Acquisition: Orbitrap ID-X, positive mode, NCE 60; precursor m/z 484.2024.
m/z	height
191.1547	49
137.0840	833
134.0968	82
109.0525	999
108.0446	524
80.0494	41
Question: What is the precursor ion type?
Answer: [M+H]+
Question: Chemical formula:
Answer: C24H29N5O4S
Question: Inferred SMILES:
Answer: CCOc1ccc(NS(=O)(=O)c2cc(C(=O)N3CCN(c4cccc(C)c4)C(C)C3)n[nH]2)cc1
